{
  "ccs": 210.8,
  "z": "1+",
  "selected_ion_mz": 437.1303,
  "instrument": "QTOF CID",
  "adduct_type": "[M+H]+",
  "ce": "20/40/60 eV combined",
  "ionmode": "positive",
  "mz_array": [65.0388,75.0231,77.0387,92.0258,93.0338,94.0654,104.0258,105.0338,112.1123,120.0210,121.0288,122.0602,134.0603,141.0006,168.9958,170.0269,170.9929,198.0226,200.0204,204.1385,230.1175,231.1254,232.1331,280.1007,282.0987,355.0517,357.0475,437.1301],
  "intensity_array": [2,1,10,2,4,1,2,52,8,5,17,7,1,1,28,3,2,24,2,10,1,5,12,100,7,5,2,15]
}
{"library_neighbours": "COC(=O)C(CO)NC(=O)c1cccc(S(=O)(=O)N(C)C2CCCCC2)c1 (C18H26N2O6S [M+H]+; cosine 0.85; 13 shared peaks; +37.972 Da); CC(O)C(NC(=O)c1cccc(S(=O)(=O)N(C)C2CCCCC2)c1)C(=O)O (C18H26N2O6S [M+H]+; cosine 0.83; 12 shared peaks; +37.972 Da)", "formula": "C21H25ClN2O4S", "fragments": "280.1007 C14H18NO3S+; 168.9958 C7H5O3S+; 105.0338 C7H5O+", "diagnostic_ions": "105.0338 = benzoyl; 77.0387 = phenyl", "groups": "amide, methoxy, sulfonamide, benzene ring, aryl chloride", "smiles": "c1(OC)ccc(Cl)cc1NC(=O)c1cccc(S(=O)(=O)N(C)C2CCCCC2)c1"}
